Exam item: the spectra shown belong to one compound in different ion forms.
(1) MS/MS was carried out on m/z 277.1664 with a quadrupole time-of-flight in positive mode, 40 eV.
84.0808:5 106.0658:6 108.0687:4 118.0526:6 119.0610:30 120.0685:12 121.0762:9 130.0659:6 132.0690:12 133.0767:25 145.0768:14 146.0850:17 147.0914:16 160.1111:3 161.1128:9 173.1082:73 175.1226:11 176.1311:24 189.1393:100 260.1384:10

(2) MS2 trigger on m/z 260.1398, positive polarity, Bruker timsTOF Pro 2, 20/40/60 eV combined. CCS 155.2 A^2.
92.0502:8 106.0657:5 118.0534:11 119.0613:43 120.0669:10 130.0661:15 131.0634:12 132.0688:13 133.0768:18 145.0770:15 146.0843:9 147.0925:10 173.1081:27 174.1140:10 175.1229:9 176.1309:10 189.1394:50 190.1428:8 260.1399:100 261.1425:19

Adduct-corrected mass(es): 276.1591 from 277.1664 as [M+H]+, 276.1591 from 260.1398 as [M+H-NH3]+.
{"formula": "C14H20N4O2", "fragments": "from the [M+H-NH3]+ precursor, 189.1394 C12H17N2+, 173.1081 C11H13N2+, 133.0768 C8H9N2+, 130.0661 C9H8N+, 119.0613 C7H7N2+", "name": "(2-{[2-(piperidin-1-yl)phenyl]amino}acetyl)urea", "smiles": "NC(=O)NC(=O)CNc1ccccc1N1CCCCC1"}
